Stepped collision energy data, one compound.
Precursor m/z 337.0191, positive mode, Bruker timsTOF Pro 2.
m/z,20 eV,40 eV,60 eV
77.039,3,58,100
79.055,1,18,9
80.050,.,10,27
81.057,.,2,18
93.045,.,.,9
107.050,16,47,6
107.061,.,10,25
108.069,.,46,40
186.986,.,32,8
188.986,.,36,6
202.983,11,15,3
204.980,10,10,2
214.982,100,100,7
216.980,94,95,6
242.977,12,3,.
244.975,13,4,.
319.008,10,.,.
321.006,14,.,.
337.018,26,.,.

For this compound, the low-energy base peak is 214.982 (C7H8BrN2O+) and the high-energy base peak is 77.039 (C6H5+).
Adduct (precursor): [M+H]+. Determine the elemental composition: C14H13BrN2O3. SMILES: Cn1cc(Br)cc(NC(=O)COc2ccccc2)c1=O. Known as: N-(5-bromo-1-methyl-2-oxo-1,2-dihydropyridin-3-yl)-2-phenoxyacetamide.
